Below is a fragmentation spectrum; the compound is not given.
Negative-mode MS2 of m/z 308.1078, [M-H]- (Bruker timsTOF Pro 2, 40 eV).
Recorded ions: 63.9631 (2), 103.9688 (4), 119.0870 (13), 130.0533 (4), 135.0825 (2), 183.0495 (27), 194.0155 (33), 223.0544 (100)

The [M-H]- assignment implies a neutral mass of 308.1078 + 1.0073 = 309.1151 Da.
10 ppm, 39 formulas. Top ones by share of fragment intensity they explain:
C12H13F2N7O +0.4 ppm, 97%
C8H18F3N3O6 +1.0 ppm, 95%
C14H19N3O3S +1.2 ppm, 100%
C9H20ClN7OS +3.9 ppm, 95%
C8H20N7O2PS +4.5 ppm, 100%
Rather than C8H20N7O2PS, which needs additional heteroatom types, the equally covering C14H19N3O3S is selected (+1.2 ppm, RDBE 7).
Identify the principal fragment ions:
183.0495 C9H11O2S-, loss of C5H7N3O
119.0870 C9H11-, loss of C5H7N3O3S
Proposed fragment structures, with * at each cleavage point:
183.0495 *S(=O)(=O)c1ccc(CCC)cc1
119.0870 *c1ccc(CCC)cc1
Assigned: 4-propyl-N-(5-propyl-1,3,4-oxadiazol-2-yl)benzene-1-sulfonamide / C14H19N3O3S / CCCc1ccc(S(=O)(=O)Nc2nnc(CCC)o2)cc1
